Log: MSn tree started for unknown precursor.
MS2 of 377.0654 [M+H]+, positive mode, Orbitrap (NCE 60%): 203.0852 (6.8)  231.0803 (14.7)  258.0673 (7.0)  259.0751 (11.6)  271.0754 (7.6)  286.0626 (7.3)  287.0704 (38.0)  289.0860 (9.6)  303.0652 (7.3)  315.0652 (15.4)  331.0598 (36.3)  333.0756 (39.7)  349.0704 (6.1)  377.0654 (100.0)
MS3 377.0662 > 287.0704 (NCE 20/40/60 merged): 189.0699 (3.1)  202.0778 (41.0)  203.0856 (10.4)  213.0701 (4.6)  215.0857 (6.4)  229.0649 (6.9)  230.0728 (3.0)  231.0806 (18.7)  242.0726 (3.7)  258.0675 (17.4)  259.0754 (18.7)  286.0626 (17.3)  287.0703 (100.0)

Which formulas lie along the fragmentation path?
C21H13O7+ -(C2H2O4)-> C19H11O3+
Formula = C21H12O7
Name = 6-Carboxyfluorescein
Smiles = O=C(O)c1ccc2c(c1)C1(OC2=O)c2ccc(O)cc2Oc2cc(O)ccc21
